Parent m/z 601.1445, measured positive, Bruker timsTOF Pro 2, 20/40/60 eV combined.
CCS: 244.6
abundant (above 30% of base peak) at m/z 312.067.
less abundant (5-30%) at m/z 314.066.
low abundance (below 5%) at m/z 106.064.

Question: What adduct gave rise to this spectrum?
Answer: [2M+Na]+
Question: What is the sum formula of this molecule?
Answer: C15H15NO3S
Question: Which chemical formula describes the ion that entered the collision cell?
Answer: C30H30N2NaO6S2+
Question: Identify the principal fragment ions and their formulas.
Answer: 312.067 C15H15NNaO3S+
Question: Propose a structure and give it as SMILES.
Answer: O=C(NC1(C(=O)O)CCCC1)c1ccc2sccc2c1
